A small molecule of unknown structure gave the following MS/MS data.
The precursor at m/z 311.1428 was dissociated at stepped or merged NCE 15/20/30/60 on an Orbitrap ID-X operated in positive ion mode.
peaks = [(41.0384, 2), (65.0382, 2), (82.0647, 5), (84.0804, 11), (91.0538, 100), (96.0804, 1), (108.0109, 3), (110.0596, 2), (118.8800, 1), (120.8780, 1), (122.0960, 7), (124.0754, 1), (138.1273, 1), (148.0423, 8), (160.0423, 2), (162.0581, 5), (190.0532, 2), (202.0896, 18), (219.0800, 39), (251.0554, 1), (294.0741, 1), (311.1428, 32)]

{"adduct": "[M+H]+", "formula": "C15H22N2O3S", "smiles": "CN(Cc1ccccc1)C(=O)C1CCN(S(C)(=O)=O)CC1", "name": "N-benzyl-N-methyl-1-(methylsulfonyl)-4-piperidinecarboxamide"}
